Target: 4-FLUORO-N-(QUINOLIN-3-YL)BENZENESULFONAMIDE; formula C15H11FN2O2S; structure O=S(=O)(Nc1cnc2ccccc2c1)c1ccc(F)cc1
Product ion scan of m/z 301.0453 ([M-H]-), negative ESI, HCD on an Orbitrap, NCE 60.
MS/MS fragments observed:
strong (>30%): 143.061 [C9H7N2-] 235.067
medium (5-30%): 95.030 [C6H4F-] 111.025 141.045 [C9H5N2-] 142.053 [C9H6N2-] 158.991 210.071 237.082 301.044 [C15H10FN2O2S-]
weak (<5%): 116.050
